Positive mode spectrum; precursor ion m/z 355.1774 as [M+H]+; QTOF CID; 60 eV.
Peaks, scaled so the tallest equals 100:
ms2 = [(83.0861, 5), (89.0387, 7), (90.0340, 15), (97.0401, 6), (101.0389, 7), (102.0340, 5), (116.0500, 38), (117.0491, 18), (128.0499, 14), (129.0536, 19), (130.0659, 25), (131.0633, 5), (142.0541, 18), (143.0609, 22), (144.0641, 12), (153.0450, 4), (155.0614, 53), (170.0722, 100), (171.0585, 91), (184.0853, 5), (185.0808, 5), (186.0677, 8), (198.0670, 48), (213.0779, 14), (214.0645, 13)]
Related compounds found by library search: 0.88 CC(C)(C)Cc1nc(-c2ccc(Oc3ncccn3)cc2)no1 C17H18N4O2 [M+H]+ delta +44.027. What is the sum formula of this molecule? C19H22N4O3. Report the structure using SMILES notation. CC(C)(C)CC(O)Cc1nc(-c2ccc(Oc3ncccn3)cc2)no1.
